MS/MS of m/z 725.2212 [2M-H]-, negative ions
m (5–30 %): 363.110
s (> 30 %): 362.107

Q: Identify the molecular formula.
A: C18H21NO5S
Q: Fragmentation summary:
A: 362.107 C18H20NO5S-
Q: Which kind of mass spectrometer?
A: Bruker timsTOF Pro 2
Q: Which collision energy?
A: 20 eV
Q: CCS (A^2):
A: 250.3
